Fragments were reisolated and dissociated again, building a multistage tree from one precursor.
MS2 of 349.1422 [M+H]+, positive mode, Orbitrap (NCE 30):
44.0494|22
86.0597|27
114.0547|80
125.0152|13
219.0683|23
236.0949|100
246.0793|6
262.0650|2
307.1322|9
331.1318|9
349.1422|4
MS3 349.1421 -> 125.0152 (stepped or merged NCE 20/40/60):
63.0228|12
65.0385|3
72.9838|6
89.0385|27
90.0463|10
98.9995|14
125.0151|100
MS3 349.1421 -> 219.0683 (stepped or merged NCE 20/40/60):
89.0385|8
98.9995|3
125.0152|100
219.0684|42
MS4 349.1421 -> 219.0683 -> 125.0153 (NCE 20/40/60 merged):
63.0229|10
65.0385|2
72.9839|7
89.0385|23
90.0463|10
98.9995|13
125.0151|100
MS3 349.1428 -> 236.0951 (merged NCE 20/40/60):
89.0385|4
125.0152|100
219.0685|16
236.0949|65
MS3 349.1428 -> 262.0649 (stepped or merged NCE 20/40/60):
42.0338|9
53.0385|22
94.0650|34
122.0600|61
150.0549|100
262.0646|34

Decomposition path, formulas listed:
C17H22ClN4O2+ -(C10H16N4O2)-> C7H6Cl+
C17H22ClN4O2+ -(C5H10N2O2)-> C12H12ClN2+ -(C5H6N2)-> C7H6Cl+
C17H22ClN4O2+ -(C5H7NO2)-> C12H15ClN3+
FORMULA: C17H21ClN4O2
SMILES: N(C)(CC(=O)NCCc1cn(Cc2ccc(Cl)cc2)cn1)C(C)=O
